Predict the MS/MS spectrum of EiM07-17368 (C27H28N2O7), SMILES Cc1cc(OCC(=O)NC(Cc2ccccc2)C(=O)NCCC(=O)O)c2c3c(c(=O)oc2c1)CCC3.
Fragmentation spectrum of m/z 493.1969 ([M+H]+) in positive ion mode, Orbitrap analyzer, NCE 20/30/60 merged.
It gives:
strong (>30%): 120.0806 229.0856 90.0548 376.1542
medium (5-30%): 132.0804 257.0807 404.1493 105.0695 217.0856 201.0906 117.0695 118.0773 103.0538 185.0957
weak (<5%): 117.0570 91.0538 170.0723 493.1962 216.0778 130.0648
